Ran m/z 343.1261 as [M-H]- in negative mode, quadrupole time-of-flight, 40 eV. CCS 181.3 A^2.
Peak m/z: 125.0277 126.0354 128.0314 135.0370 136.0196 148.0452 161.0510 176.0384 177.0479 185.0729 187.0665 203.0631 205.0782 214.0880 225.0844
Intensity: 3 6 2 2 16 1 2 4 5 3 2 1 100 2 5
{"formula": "C19H18F2N2O2", "fragments": "225.0844 C11H11F2N2O-, 205.0782 C11H10FN2O-, 126.0354 C9H4N-", "groups": "amide, benzene ring, pyrrolidine, aryl fluoride", "smiles": "O=C(Nc1ccc(F)cc1F)C1CCCN1C(=O)Cc1ccccc1", "name": "N-(2,4-difluorophenyl)-1-(2-phenylacetyl)pyrrolidine-2-carboxamide"}
